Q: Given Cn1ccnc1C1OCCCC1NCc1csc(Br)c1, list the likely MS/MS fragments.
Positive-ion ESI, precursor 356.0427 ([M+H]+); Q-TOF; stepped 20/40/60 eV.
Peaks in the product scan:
95.0606|51,96.0030|35,96.0683|33,97.0760|12,123.0554|10,135.0921|9,137.0718|16,137.1080|7,165.1034|100,167.1191|38,174.9221|81,190.0572|8,268.9743|13,356.0435|79
